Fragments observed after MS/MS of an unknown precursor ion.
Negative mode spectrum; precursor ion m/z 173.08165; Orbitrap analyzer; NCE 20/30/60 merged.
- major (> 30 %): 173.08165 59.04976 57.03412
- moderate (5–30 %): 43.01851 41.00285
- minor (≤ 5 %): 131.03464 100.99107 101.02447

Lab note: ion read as [M-H]-, so M = 173.08165 + 1.0073 = 174.0889 Da.
C8H14O4 (-1.6 ppm, RDBE 2) is the single formula within the 5 ppm limit.
Reading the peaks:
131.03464 C5H7O4-, loss of propene (C3H6)
59.04976 C3H7O-, loss of C5H6O3
57.03412 C3H5O-, loss of C5H8O3
43.01851 C2H3O-, loss of C6H10O3
41.00285 C2HO-, loss of C6H12O3
Formula C8H14O4 - structure CC(C)OC1(C(=O)O)CCOC1.
